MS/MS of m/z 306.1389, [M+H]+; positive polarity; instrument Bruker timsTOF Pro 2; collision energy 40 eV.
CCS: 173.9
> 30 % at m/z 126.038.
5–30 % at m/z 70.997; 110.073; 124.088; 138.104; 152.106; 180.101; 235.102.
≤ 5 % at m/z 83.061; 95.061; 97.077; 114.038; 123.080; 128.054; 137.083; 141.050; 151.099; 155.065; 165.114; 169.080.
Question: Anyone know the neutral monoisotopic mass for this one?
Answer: 305.1310
Question: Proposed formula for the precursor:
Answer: C14H20N5OS+
Question: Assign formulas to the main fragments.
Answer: 180.101 C8H12N4O+; 138.104 C7H12N3+; 126.038 C6H8NS+
Question: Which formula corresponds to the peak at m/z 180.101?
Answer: C8H12N4O+
Question: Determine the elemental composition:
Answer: C14H19N5OS
Question: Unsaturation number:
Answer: 8
Question: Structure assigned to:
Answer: 4-[(2-ethyl-1,3-thiazol-4-yl)methyl]-1-(1-methyl-1H-pyrazol-4-yl)piperazin-2-one
Question: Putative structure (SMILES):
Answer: CCc1nc(CN2CCN(c3cnn(C)c3)C(=O)C2)cs1
